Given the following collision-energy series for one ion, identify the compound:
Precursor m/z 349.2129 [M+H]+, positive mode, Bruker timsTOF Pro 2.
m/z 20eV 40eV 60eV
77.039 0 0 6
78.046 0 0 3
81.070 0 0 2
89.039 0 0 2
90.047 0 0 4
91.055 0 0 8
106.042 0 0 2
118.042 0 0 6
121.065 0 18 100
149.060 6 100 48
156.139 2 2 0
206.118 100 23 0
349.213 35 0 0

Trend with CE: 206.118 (C12H16NO2+) dominant early, 121.065 (C8H9O+) dominant late.
Formula: C19H28N2O4
Smiles: COC(=O)c1ccc(CNC(C)(C)C(=O)NC2CCC(O)CC2)cc1
